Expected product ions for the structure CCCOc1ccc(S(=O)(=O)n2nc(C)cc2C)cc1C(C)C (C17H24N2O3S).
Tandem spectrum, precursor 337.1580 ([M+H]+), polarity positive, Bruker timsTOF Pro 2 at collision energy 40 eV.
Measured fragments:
large (30-100%): 135.0813 107.0498 107.0862 151.0761 91.0547
medium (5-30%): 79.0546 105.0705 177.1282 117.0702 77.0388 95.0496 135.0452 93.0707
small (0-5%): 205.1336 115.0550 121.0652 163.0873 121.1014
CCS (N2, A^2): 182.9
